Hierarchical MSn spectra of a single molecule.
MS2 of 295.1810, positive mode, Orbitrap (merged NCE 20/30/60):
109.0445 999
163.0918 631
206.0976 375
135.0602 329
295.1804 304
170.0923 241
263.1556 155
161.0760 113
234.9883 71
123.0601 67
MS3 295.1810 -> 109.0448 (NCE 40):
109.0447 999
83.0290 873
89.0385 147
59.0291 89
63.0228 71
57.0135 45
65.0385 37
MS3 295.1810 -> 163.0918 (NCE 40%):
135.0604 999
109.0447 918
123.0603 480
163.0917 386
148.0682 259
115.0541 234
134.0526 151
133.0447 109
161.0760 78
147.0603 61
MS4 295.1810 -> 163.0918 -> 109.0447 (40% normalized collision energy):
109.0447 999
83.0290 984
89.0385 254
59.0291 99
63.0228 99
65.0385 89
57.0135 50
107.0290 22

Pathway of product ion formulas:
C16H24FN2O2+ -(C9H18N2O2)-> C7H6F+
C16H24FN2O2+ -(C5H12N2O2)-> C11H12F+ -(C4H6)-> C7H6F+
Q: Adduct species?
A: [M+H]+
Q: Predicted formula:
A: C16H23FN2O2
Q: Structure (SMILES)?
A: COCC(C)NC(=O)N1CCC(Cc2ccc(F)cc2)C1
